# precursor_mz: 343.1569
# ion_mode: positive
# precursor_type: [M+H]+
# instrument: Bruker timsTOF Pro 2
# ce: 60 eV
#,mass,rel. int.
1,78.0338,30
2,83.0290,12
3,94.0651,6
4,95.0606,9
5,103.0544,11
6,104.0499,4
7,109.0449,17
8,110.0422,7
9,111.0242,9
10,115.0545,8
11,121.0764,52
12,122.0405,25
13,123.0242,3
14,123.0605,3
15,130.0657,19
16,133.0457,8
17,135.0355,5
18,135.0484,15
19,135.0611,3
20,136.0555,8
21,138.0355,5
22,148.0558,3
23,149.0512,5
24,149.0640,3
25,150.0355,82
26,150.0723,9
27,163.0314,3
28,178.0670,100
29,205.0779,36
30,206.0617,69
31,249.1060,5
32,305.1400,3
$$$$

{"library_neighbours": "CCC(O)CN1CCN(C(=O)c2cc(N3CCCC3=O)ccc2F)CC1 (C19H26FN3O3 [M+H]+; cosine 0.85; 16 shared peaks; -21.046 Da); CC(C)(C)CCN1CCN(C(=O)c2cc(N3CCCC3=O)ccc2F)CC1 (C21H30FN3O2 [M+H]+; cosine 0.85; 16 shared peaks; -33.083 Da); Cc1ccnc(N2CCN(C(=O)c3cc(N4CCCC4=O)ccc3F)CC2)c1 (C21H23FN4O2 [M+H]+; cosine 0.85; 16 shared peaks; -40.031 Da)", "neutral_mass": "342.1492", "formula": "C18H19FN4O2", "precursor_ion": "C18H20FN4O2+", "fragments": "206.0617 C11H9FNO2+, 205.0779 C11H10FN2O+, 178.0670 C10H9FNO+, 150.0355 C8H5FNO+, 121.0764 C7H9N2+", "smiles": "O=C(NCCNc1ccccn1)c1cc(N2CCCC2=O)ccc1F", "name": "2-fluoro-5-(2-oxopyrrolidin-1-yl)-N-{2-[(pyridin-2-yl)amino]ethyl}benzamide"}
